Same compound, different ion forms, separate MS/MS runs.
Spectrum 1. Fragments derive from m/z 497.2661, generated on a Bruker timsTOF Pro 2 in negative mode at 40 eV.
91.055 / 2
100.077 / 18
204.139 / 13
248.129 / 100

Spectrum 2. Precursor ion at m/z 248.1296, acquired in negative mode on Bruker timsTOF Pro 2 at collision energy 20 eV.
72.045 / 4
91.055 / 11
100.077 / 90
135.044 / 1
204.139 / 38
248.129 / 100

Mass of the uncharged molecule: 249.1367 from 497.2661 as [2M-H]-; 249.1369 from 248.1296 as [M-H]-.
Q: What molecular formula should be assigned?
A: C14H19NO3
Q: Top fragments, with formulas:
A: from the [2M-H]- precursor, 248.129 C14H18NO3-; 204.139 C13H18NO-; 100.077 C5H10NO-
Q: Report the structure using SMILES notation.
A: CCC(C)C(=O)NCCc1cccc(C(=O)O)c1
